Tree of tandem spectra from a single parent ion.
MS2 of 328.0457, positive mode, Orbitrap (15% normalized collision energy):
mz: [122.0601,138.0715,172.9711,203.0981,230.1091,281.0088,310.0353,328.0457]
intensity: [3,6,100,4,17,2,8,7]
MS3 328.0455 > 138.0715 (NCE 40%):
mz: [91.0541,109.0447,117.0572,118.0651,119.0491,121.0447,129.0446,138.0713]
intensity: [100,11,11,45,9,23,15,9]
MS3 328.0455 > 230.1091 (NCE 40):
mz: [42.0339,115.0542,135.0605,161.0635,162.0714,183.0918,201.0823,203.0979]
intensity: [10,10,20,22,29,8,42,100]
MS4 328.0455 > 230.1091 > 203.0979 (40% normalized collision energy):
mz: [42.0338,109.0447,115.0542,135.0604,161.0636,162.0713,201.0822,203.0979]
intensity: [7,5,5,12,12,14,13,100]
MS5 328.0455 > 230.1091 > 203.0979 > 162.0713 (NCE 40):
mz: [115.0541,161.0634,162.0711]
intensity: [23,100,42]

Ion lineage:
C13H16BrFN3O+ -(C5H7BrN2O)-> C8H9FN+
C13H16BrFN3O+ -(BrH3O)-> C13H13FN3+ -(CHN)-> C12H12FN2+ -(C2H3N)-> C10H9FN+
Adduct:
[M+H]+
Neutral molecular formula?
C13H15BrFN3O
SMILES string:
Cn1ncc(Br)c1CNCC(O)c1ccccc1F
